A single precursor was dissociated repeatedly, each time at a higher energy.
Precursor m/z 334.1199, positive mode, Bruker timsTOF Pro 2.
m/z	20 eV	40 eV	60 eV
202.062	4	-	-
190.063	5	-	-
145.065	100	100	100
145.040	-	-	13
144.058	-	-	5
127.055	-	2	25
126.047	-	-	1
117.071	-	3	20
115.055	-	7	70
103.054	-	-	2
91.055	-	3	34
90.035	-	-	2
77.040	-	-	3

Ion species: [M+H]+
Molecular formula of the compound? C19H15N3O3
What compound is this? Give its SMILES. Cc1c(CNC(=O)c2nc3ccccc3c(=O)[nH]2)oc2ccccc12
